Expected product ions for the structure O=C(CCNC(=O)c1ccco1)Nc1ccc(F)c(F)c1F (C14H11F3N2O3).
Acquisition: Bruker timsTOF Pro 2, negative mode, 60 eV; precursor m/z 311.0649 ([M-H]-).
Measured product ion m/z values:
Intense (over 30%) | 86.0037	106.0100 [C6HFN-]	146.0226 [C6H3F3N-]
Moderate (5 to 30%) | 113.0203 [C6H3F2-]	126.0161 [C6H2F2N-]	154.0111 [C7H2F2NO-]	168.0269 [C8H4F2NO-]
Faint (up to 5%) | 93.0150 [C6H2F-]	128.0075
Ion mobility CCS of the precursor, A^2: 164.8
